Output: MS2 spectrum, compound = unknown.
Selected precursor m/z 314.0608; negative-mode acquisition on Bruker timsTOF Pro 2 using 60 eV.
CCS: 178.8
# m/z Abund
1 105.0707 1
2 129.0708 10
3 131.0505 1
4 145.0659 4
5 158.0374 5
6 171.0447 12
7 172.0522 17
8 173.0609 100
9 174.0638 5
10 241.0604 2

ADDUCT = [M-H]-
FRAGMENTS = 173.0609 C11H9O2-; 171.0447 C11H7O2-; 145.0659 C10H9O-; 129.0708 C10H9-
FORMULA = C15H13N3O3S
NAME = 5,7-dimethyl-N-(5-methyl-1,3,4-thiadiazol-2-yl)-4-oxo-4H-chromene-2-carboxamide
SMILES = Cc1cc(C)c2c(=O)cc(C(=O)Nc3nnc(C)s3)oc2c1
